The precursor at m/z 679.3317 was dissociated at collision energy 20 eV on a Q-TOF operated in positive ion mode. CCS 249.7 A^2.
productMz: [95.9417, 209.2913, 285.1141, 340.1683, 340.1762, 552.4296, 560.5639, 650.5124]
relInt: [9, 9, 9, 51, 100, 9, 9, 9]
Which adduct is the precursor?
[2M+H]+
Deduce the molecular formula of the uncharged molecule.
C16H25N3O3S
Note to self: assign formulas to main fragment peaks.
340.1683 C16H26N3O3S+
